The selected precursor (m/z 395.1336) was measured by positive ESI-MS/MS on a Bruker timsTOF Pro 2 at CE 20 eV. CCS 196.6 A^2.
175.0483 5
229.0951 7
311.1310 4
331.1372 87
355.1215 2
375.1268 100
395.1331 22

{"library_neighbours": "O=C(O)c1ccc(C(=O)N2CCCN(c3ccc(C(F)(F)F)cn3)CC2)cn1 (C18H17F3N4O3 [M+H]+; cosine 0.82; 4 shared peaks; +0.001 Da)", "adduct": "[M+H]+", "formula": "C18H17F3N4O3", "fragments": "375.1268 C18H17F2N4O3+, 229.0951 C11H12F3N2+, 175.0483 C7H6F3N2+", "smiles": "C1(NC(=O)c2ccc(C(=O)O)nc2)CCN(c2ccc(C(F)(F)F)cn2)CC1"}
